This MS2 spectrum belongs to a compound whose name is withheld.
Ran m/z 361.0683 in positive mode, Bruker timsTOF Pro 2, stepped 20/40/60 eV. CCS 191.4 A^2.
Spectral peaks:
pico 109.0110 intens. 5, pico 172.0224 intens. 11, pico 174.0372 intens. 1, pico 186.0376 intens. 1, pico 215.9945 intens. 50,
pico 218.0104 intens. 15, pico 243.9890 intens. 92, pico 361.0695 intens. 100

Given [M+H]+, one obtains M = 361.0683 - 1.0073 = 360.0610 Da.
Candidates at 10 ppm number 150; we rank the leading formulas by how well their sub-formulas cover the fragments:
C10H13F4N4O4P -0.1 ppm, 100%
C11H13ClF4N4O3 -0.6 ppm, 100%
C17H16N2O3S2 +2.2 ppm, 100%
Equal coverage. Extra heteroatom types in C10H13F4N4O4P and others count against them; C17H16N2O3S2 stands (+2.2 ppm, RDBE 11).
Interpretation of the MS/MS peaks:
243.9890 C12H6NOS2+, loss of C5H11NO2
218.0104 C11H8NS2+, loss of C6H9NO3
215.9945 C11H6NS2+, loss of C6H11NO3
172.0224 C10H6NS+, loss of C7H11NO3S
The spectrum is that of 5-(1,3-benzothiazol-2-yl)-N-[(1,4-dioxan-2-yl)methyl]thiophene-2-carboxamide, C17H16N2O3S2, SMILES O=C(NCC1COCCO1)c1ccc(-c2nc3ccccc3s2)s1.
